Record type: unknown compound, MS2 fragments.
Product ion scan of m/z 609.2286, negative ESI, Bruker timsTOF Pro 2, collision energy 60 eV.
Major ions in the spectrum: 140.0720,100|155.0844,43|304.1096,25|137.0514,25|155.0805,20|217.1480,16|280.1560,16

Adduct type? [2M-H]-. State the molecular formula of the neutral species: C15H16FN3O3. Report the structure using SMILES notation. O=C(O)C1CCCN(Cc2nc(-c3ccc(F)cc3)no2)C1.
